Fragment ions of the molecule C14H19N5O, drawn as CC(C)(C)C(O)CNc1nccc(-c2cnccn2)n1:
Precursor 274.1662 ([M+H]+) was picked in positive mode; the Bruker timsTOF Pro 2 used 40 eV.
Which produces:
118.0532 13
132.0562 11
133.0635 5
145.0644 4
157.0515 9
158.0595 19
159.0671 41
174.0782 7
186.0783 100
200.0942 23
CCS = 167.6
